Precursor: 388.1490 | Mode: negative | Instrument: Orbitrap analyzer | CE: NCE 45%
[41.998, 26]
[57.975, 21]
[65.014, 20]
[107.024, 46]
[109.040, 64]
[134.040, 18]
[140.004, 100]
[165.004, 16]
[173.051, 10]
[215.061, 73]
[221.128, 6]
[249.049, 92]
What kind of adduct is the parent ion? [M-H]-
Neutral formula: C20H24FN3O2S
Diagnostic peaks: 41.998 = cyanate
Enter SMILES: O=C(Cc1cc(=O)nc(SCc2ccc(F)cc2)[nH]1)NCC1CCCCC1
